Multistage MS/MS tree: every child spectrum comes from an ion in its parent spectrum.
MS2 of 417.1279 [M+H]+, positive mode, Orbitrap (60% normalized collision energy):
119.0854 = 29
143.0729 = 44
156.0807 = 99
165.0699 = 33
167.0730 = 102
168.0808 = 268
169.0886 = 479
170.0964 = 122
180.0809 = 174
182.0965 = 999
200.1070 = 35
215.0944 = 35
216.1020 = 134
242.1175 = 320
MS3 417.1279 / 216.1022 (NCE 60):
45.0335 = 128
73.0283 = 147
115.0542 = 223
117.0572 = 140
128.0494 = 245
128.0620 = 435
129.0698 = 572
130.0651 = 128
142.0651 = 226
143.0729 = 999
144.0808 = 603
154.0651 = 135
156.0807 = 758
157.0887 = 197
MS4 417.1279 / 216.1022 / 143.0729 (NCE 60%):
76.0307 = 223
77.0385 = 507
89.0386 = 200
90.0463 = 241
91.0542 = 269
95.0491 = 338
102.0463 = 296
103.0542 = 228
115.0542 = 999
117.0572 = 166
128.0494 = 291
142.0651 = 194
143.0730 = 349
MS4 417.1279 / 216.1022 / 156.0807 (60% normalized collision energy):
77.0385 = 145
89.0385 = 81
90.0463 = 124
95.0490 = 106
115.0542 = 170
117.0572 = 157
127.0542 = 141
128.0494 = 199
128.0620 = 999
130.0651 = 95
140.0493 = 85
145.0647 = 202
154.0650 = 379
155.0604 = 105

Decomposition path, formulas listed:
C21H22FN2O4S+, minus C8H8FNO2S gives C13H14NO2+, minus C3H5O2 gives C10H9N+
C21H22FN2O4S+, minus C8H8FNO2S gives C13H14NO2+, minus C2H4O2 gives C11H10N+
1. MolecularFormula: C21H21FN2O4S
2. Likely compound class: Indoles and derivatives / Carbazoles
3. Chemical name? Ramatroban
4. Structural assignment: O=C(O)CCn1c2c(c3ccccc31)CC(NS(=O)(=O)c1ccc(F)cc1)CC2
